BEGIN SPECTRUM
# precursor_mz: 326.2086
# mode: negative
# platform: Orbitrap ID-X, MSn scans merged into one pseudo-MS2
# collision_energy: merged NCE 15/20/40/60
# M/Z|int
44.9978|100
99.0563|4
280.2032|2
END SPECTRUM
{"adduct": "[M+HCOO]-", "neutral_mass": "281.2103", "precursor_ion": "C16H28N3O4-", "fragments": "99.0563 C4H7N2O-", "formula": "C15H27N3O2", "rdbe": "4", "groups": "lactam, urea", "smiles": "CCCC1CCCCC1CNC(=O)N1CC(=O)N(C)C1"}
